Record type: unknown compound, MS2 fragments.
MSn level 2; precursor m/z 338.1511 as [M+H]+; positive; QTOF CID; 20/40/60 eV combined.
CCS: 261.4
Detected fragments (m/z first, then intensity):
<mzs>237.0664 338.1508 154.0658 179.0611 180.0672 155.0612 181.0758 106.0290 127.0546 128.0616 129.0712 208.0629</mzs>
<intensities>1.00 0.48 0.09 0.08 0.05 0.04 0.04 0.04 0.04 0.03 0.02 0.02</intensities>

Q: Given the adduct [M+H]+, what is the neutral mass? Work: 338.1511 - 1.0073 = 337.1438 Da.
Candidates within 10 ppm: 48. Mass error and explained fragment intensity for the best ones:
C17H24NO4P -1.4 ppm, 97%
C19H19N3O3 +3.5 ppm, 100%
C9H17F2N9O3 +4.7 ppm, 98%
Formula C19H19N3O3 matches the most product ion signal (+3.5 ppm, 12 rings plus double bonds).
Formulas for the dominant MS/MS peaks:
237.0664 C14H9N2O2+, loss of C5H11NO
181.0758 C12H9N2+, loss of C7H11NO3
179.0611 C12H7N2+, loss of C7H13NO3
155.0612 C10H7N2+, loss of C9H13NO3
Note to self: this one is c1coc(-c2cc(C(=O)N3CCCOCC3)n(-c3ccccc3)n2)c1, C19H19N3O3.
